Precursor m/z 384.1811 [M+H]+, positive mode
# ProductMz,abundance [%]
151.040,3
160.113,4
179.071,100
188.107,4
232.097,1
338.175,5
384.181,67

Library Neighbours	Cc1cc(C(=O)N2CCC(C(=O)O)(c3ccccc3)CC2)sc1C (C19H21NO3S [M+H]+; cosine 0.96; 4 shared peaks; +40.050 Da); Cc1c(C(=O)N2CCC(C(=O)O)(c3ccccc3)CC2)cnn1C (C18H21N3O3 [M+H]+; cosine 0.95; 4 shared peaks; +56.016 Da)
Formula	C22H25NO5
Fragments	338.175 C21H24NO3+, 188.107 C12H14NO+, 179.071 C10H11O3+, 160.113 C11H14N+
Groups	carboxylic acid, amide, methoxy, benzene ring, piperidine
Smiles	CCOc1ccc(C(=O)N2CCC(C(=O)O)(c3ccccc3)CC2)cc1OC
Name	1-(4-ethoxy-3-methoxybenzoyl)-4-phenylpiperidine-4-carboxylic acid
Instrument	Bruker timsTOF Pro 2
Collision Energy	20 eV
Ccs	198.9
